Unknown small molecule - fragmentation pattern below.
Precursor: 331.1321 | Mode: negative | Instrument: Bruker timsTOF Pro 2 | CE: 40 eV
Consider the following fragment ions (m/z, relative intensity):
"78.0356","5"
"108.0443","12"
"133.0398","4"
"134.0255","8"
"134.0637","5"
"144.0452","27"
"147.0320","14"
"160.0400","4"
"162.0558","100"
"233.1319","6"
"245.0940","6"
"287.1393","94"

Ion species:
[M-H]-
Neutral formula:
C17H20N2O5
What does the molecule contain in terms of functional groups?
carboxylic acid; amide; lactam; benzene ring; piperidine
SMILES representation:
CC1Oc2c(cccc2C(=O)N2CC(C(=O)O)CCC2C)NC1=O
